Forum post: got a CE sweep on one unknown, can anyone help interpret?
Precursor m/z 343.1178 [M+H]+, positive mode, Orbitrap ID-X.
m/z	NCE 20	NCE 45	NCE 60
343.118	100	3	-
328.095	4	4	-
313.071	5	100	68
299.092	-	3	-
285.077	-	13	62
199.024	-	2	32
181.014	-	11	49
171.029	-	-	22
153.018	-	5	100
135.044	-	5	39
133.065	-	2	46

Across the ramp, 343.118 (C19H19O6+) is the base peak at the low end and 153.018 (C7H5O4+) at the high end.
Fragments	313.071 C17H13O6+, 285.077 C16H13O5+, 153.018 C7H5O4+
Formula	C19H18O6
Class	Phenylpropanoids and polyketides > Flavonoids > O-methylated flavonoids
Smiles	COc1ccc(-c2cc(=O)c3c(OC)cc(OC)c(OC)c3o2)cc1
Name	6-Demethoxytangeretin
Reported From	Citrus reticulata, Citrus deliciosa and others
